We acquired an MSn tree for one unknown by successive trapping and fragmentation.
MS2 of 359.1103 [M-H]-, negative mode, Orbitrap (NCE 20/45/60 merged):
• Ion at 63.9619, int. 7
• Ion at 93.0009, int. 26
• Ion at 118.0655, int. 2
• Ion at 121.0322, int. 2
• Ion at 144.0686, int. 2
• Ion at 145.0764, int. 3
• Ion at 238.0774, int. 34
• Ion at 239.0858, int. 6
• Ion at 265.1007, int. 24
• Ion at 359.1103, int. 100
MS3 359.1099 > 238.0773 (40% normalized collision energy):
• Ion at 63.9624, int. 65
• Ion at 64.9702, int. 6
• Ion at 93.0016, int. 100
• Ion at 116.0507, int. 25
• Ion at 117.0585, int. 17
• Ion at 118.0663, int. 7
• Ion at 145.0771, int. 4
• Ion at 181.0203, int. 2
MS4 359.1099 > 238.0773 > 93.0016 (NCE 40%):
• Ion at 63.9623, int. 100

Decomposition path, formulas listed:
C15H23N2O4S2- -(C4H9O2S)-> C11H14N2O2S- -(C9H9N2)-> C2H5O2S-
{"formula": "C15H24N2O4S2", "smiles": "CCS(=O)(=O)N1CCc2ccc(NS(=O)(=O)CC(C)C)cc2C1"}
